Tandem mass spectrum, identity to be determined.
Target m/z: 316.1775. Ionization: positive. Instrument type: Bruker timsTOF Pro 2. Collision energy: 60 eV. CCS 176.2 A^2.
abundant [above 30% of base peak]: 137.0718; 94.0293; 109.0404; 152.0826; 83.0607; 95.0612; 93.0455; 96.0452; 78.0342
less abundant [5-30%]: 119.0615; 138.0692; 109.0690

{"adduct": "[M+H]+", "formula": "C16H21N5O2", "smiles": "C(C)Oc1cccc(N2CCN(c3nccc(OC)n3)CC2)n1"}
